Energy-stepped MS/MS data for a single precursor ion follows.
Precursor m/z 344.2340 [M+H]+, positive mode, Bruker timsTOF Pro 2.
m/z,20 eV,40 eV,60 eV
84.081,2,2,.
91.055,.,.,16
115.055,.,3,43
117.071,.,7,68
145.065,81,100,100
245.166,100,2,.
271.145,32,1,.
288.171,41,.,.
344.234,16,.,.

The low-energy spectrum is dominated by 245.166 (C15H21N2O+), the high-energy spectrum by 145.065 (C10H9O+).
FORMULA	C20H29N3O2
SMILES	c1c(C(=O)NC2CCN(C(=O)NC(C)(C)C)CC2)ccc2c1CCC2
